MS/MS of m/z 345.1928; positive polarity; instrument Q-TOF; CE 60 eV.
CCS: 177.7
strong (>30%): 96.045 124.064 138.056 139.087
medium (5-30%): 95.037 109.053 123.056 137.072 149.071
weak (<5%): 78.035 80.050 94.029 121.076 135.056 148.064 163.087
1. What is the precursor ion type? [M+H]+
2. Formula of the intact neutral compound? C18H24N4O3
3. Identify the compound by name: N,N-dimethyl-3-({1-[5-(propan-2-yl)-1,2-oxazole-3-carbonyl]pyrrolidin-3-yl}oxy)pyridin-2-amine
4. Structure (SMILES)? CC(C)c1cc(C(=O)N2CCC(Oc3cccnc3N(C)C)C2)no1
